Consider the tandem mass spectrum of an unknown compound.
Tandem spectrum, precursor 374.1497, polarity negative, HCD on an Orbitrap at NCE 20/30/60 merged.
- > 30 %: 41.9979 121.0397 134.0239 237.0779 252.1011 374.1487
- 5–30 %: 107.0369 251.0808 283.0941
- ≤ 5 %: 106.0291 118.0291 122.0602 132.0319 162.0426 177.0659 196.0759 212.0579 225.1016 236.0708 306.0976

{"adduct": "[M-H]-", "formula": "C22H21N3O3", "smiles": "COc1ccc(NC(=O)C(Cc2ccccc2)NC(=O)c2cccnc2)cc1"}
